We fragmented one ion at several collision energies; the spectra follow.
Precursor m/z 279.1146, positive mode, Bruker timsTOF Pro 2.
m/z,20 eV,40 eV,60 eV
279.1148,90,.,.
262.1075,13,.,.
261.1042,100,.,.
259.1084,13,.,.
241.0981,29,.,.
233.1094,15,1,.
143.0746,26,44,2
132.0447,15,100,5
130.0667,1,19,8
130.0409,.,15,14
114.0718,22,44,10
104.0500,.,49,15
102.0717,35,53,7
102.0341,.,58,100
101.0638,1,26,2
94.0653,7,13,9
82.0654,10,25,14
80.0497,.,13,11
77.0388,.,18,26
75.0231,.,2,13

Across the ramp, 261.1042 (C14H14FN2O2+) is the base peak at the low end and 102.0341 (C7H4N+) at the high end.
ADDUCT: [M+H]+
FRAGMENTS: 261.1042 C14H14FN2O2+; 259.1084 C14H15N2O3+; 233.1094 C13H14FN2O+; 143.0746 C7H10FNO+; 132.0447 C8H6NO+; 130.0667 C6H9FNO+; 114.0718 C6H9FN+; 104.0500 C7H6N+
FORMULA: C14H15FN2O3
SMILES: N#Cc1ccccc1OCC(=O)N1CC(F)CC1CO
NAME: 2-{2-[(2S,4S)-4-fluoro-2-(hydroxymethyl)pyrrolidin-1-yl]-2-oxoethoxy}benzonitrile
